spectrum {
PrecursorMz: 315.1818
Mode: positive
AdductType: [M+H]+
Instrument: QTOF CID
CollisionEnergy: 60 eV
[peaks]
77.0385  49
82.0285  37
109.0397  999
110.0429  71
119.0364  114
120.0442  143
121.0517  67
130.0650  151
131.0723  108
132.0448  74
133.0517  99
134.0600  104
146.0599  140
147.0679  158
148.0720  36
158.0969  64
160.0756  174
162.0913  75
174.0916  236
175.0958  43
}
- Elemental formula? C17H22N4O2
- Inferred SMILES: COc1ccccc1N1CCCC(NC(=O)c2cnn(C)c2)C1
